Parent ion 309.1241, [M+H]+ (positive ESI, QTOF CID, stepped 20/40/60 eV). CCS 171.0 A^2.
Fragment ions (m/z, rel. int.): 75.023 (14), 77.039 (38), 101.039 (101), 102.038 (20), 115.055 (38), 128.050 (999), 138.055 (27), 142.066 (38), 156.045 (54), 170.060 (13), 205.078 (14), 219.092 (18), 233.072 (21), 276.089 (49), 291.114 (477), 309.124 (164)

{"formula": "C18H16N2O3", "smiles": "COc1ccc(NC(=O)c2nccc3ccccc23)c(OC)c1"}
